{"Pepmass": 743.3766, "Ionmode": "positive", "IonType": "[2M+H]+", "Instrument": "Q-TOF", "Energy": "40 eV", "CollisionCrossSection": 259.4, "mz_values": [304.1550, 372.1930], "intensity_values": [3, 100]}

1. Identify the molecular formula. C20H25N3O4
2. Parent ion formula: C40H51N6O8+
3. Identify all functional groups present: amide, alcohol, methoxy, benzene ring, imidazole
4. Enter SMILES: COC1(c2cccc(C(=O)NC3CC(Cn4ccnc4)CC3O)c2)COC1
